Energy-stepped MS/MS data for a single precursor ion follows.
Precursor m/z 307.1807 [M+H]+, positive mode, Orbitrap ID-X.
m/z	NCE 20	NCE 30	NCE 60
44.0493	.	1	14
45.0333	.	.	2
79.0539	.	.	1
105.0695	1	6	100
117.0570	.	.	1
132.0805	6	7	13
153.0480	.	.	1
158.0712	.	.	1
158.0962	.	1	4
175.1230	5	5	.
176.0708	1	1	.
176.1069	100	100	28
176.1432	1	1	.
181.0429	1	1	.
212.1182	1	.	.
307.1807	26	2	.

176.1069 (C11H14NO+) dominates at low energy and 105.0695 (C8H9+) at high energy.
- Suggest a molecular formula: C20H22N2O
- Connectivity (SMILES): Cc1cccc(CC(=O)NCCn2c(C)cc3ccccc32)c1
